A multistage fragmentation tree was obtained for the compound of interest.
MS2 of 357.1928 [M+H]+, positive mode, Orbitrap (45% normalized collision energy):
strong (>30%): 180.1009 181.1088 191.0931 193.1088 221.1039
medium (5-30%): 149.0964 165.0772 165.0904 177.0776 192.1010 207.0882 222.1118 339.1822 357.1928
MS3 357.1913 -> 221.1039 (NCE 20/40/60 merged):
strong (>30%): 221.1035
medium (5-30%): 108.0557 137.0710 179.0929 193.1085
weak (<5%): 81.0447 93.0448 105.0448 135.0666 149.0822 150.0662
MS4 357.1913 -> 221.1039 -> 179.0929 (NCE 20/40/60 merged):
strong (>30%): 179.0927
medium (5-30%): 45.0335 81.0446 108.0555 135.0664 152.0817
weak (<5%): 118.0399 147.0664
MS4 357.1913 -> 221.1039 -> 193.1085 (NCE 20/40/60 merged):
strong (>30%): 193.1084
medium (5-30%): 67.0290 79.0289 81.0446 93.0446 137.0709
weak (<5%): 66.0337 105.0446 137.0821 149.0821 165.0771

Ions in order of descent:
C19H25N4O3+ -(C9H12O)-> C10H13N4O2+ -(C2H2O)-> C8H11N4O+
C19H25N4O3+ -(C9H12O)-> C10H13N4O2+ -(CO)-> C9H13N4O+
{"formula": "C19H24N4O3", "smiles": "CC(C)c1ccc(OCC(=O)Nc2cc(N3CCOCC3)ncn2)cc1"}
